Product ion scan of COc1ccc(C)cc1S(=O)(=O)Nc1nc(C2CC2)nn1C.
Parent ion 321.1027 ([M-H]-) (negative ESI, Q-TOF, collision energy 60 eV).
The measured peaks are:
(66.0104, 83) (106.0290, 716) (106.0417, 135) (107.0504, 211) (108.0568, 641) (120.0442, 144) (121.0518, 803) (122.0371, 295) (131.0612, 136) (133.0523, 76) (135.0673, 999) (137.0822, 137) (146.0481, 141) (147.0559, 77) (158.0716, 194) (211.0193, 356)
CCS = 173.0
